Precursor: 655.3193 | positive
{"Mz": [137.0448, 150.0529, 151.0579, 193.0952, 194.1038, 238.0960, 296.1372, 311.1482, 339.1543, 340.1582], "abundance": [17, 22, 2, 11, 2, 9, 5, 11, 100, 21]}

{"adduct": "[2M+Na]+", "formula": "C15H20N6O2", "groups": "amide; alcohol; benzene ring; piperidine", "smiles": "c1(-n2nnnc2N2CCCC(O)(CC(=O)NC)C2)ccccc1", "name": "2-[3-hydroxy-1-(1-phenyl-1H-1,2,3,4-tetrazol-5-yl)piperidin-3-yl]-N-methylacetamide", "instrument": "Bruker timsTOF Pro 2", "collision_energy": "40 eV", "ccs": "240.3"}
